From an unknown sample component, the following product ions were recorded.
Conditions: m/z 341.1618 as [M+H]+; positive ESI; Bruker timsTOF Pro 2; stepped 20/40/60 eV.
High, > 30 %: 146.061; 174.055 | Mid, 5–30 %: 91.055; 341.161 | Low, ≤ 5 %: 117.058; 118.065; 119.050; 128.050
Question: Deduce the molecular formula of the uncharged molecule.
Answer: C18H20N4O3
Question: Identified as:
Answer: 2-(1-oxo-2,3-dihydro-1H-isoindol-2-yl)-N-[(1S,2R)-2-(1H-pyrazol-4-yloxy)cyclopentyl]acetamide
Question: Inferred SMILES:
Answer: O=C(CN1Cc2ccccc2C1=O)NC1CCCC1Oc1cn[nH]c1
